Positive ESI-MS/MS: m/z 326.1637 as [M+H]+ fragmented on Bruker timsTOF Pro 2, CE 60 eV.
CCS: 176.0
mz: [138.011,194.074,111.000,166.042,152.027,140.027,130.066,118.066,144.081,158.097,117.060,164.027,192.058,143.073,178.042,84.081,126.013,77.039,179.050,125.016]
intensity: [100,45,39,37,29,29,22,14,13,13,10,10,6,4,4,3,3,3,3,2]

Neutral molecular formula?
C16H24ClN3O2
Record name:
1-[1-(2-chlorophenyl)piperidin-3-yl]-3-(2-hydroxy-2-methylpropyl)urea
What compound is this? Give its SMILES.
CC(C)(O)CNC(=O)NC1CCCN(c2ccccc2Cl)C1
